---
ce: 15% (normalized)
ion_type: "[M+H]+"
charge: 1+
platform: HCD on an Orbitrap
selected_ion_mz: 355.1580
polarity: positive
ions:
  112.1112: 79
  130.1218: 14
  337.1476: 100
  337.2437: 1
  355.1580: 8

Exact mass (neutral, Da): 354.1510. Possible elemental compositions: C18H24ClFN2O2 (-0.9 ppm), C21H23ClN2O (+2.4 ppm), C19H19FN4O2 (+4.3 ppm); 33 CHNOPSFCl formulas within 5 ppm. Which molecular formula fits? C18H24ClFN2O2. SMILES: CN(CC1(O)CCCC1)C(=O)NC1CC(c2ccc(F)c(Cl)c2)C1.
